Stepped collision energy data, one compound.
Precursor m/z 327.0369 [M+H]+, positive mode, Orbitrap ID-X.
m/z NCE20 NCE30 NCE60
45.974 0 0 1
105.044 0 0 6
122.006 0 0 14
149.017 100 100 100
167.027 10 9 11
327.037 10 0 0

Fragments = 149.017 C7H5N2S+
Formula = C15H10N4OS2
Smiles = c1ccc2nsnc2c1CSc1nc(=O)c2ccccc2[nH]1
